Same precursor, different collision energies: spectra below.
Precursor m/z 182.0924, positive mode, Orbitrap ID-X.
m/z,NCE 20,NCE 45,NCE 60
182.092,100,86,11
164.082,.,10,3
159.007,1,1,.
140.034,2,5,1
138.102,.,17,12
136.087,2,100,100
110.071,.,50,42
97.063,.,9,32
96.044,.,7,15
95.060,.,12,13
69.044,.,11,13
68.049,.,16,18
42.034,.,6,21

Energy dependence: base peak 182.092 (C8H12N3O2+) at low CE -> 136.087 (C7H10N3+) at high CE.
Question: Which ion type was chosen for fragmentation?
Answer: [M+H]+
Question: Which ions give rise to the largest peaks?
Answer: 138.102 C7H12N3+, 136.087 C7H10N3+, 110.071 C5H8N3+, 97.063 C4H7N3+, 95.060 C5H7N2+
Question: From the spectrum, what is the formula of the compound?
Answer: C8H11N3O2
Question: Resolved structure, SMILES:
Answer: Cc1nc2n(n1)CC(C(=O)O)CC2
